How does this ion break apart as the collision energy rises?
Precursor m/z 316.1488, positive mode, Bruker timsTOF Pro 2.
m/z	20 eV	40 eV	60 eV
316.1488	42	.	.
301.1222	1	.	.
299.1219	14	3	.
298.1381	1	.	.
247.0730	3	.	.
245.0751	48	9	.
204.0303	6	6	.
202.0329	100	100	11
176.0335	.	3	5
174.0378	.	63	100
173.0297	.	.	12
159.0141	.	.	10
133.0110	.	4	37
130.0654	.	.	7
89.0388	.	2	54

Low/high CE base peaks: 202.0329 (C11H8NOS+) / 174.0378 (C10H8NS+).
Question: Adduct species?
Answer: [M+H]+
Question: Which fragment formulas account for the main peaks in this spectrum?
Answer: 299.1219 C17H19N2OS+, 245.0751 C13H13N2OS+, 202.0329 C11H8NOS+, 174.0378 C10H8NS+, 173.0297 C10H7NS+, 159.0141 C9H5NS+, 89.0388 C7H5+
Question: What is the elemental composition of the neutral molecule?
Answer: C17H21N3OS
Question: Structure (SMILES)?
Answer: Cc1nc(-c2ccc(C(=O)N3CCNC(C)(C)C3)cc2)cs1
